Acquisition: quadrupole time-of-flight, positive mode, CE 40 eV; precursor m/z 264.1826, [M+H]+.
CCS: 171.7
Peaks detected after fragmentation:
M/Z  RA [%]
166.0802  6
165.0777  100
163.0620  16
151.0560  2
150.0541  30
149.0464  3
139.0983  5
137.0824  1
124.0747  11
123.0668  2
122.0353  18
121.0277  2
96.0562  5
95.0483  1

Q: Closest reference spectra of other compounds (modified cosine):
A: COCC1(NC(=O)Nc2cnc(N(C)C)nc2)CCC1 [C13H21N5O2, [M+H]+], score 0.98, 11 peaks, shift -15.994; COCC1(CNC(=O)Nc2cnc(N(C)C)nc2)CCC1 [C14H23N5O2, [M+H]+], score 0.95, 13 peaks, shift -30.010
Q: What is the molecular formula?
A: C13H21N5O
Q: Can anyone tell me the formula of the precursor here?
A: C13H22N5O+
Q: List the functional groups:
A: urea; pyrimidine
Q: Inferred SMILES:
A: N(C(=O)NC(C)C1CCC1)c1cnc(N(C)C)nc1
